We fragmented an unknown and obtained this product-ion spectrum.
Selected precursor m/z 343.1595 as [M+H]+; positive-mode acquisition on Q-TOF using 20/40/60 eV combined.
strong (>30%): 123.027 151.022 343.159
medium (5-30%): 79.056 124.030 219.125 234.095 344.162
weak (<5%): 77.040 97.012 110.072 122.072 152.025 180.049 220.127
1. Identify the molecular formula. C18H22N4OS
2. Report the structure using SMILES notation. CN(c1cccnn1)C1CCN(C(=O)c2sccc2C2CC2)CC1
